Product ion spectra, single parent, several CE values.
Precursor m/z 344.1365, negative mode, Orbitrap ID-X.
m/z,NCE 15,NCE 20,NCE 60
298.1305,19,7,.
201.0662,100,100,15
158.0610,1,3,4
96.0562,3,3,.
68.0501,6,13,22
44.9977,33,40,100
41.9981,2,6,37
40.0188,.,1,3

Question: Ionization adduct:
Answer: [M+HCOO]-
Question: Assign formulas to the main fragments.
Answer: 298.1305 C15H16N5O2-, 201.0662 C11H9N2O2-, 41.9981 CNO-
Question: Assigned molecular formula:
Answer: C15H17N5O2
Question: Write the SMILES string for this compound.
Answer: CCn1nncc1C(=O)N1Cc2ccccc2CC1C(N)=O
